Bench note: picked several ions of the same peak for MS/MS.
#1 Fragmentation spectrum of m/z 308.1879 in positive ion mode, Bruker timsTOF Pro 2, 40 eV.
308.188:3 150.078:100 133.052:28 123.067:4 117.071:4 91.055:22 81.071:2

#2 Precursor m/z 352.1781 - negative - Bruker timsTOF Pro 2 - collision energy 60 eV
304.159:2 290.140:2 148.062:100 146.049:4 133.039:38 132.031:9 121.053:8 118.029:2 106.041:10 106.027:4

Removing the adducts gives 307.1806 from 308.1879 as [M+H]+, 307.1799 from 352.1781 as [M+HCOO]-.
Elemental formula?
C18H21N5
Product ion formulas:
from the [M+H]+ precursor, 150.078 C6H8N5+; 133.052 C6H5N4+; 117.071 C9H9+; 91.055 C7H7+
Inferred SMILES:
Cn1cc2c(NC3CCCC(c4ccccc4)C3)ncnc2n1
